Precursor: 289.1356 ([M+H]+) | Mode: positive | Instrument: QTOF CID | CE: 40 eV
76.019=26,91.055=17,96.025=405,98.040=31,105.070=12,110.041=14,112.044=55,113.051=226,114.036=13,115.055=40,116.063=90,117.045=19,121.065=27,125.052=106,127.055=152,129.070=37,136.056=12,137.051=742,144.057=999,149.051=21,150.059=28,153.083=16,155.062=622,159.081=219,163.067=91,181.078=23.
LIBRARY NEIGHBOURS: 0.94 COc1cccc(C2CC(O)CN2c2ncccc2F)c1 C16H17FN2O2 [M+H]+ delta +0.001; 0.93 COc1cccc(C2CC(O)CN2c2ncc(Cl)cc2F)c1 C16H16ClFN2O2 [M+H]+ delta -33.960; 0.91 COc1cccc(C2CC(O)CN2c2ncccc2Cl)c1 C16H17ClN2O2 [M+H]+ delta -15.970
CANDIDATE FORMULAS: C8H19ClF2N6O (+2.2 ppm), C16H17FN2O2 (+3.2 ppm), C13H21ClF4 (+5.3 ppm); 25 CHNOPSFCl formulas within 10 ppm
FORMULA: C16H17FN2O2
FRAGMENTS: 163.067 C9H8FN2+; 159.081 C11H11O+; 155.062 C7H8FN2O+; 144.057 C10H8O+; 137.051 C7H6FN2+; 125.052 C6H6FN2+; 113.051 C5H6FN2+; 96.025 C5H3FN+
RDBE: 9
NAME: 1-(5-fluoropyridin-2-yl)-5-(3-methoxyphenyl)pyrrolidin-3-ol
SMILES: COc1cccc(C2CC(O)CN2c2ccc(F)cn2)c1
